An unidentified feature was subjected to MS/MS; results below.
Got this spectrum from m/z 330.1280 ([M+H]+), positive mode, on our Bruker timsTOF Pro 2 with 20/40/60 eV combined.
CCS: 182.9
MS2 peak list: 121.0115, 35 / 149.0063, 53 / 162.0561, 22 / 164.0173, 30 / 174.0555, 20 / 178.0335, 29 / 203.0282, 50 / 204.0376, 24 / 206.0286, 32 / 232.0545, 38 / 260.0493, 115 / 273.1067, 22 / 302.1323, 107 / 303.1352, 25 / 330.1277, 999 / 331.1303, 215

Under [M+H]+, neutral M equals 330.1280 - 1.0073 = 329.1207 Da.
Neutral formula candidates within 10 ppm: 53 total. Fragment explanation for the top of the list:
C17H19N3O2S +2.8 ppm, 71%
C12H20ClN7S +5.4 ppm, 53%
C14H17F2N3O4 +6.1 ppm, 64%
C11H22Cl2FN5O +6.6 ppm, 60%
C10H16FN9OS +7.5 ppm, 68%
Fragment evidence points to C17H19N3O2S; deviation +2.8 ppm, 10 rings plus double bonds.
Annotated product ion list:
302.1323 C16H20N3OS+, loss of carbon monoxide (CO)
260.0493 C12H10N3O2S+, loss of C5H10
232.0545 C11H10N3OS+, loss of C6H10O
203.0282 C10H7N2OS+, loss of C7H13NO
Each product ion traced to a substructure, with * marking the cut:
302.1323 *COc1ccc(-c2csc(N3CCC(C)CC3)n2)cc1N*
Result: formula C17H19N3O2S, SMILES CC1CCN(c2nc(-c3ccc4c(c3)NC(=O)CO4)cs2)CC1
